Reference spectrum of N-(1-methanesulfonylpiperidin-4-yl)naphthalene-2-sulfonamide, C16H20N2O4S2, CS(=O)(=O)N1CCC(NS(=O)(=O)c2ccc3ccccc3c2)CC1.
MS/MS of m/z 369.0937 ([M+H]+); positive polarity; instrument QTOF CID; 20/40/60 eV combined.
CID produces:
- SMALL (≤ 5 %): 82.065, 191.017
- MEDIUM (5–30 %): 83.073, 108.012, 127.054, 164.056
- LARGE (> 30 %): 84.081, 162.059
Collision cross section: 179.2
